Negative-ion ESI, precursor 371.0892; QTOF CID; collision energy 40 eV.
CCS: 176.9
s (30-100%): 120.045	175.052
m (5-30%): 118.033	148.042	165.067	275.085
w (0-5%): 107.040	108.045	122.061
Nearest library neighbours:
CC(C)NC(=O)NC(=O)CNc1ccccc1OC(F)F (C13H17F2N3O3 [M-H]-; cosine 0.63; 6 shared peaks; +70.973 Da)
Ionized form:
[M+HCOO]-
Formula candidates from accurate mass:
C11H19ClF4O4 (+0.6 ppm), C15H16F2N2O2S (+2.9 ppm), C14H18ClF3O3 (+4.1 ppm); 77 CHNOPSFCl formulas within 10 ppm
From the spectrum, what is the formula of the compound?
C15H16F2N2O2S
Detected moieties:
amide; aniline nitrogen; benzene ring; thiophene
Structure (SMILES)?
O=C(CNc1ccccc1OC(F)F)NCCc1cccs1
Name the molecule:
2-{[2-(difluoromethoxy)phenyl]amino}-N-[2-(thiophen-2-yl)ethyl]acetamide
